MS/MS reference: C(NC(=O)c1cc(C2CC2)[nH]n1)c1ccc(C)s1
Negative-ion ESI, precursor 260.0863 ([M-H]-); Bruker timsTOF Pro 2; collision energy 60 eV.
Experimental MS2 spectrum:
DOMINANT [over 30%]:
97.0109 [C5H5S-]; 65.0143 [C3HN2-]
INTERMEDIATE [5 to 30%]:
107.0627 [C6H7N2-]
Ion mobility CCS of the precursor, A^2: 170.3
